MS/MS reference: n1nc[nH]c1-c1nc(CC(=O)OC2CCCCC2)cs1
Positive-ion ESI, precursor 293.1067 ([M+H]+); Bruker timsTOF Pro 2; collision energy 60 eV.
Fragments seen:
MZ	165.024	121.052	95.036	70.996
Intensity	100	2	18	32
CCS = 172.0
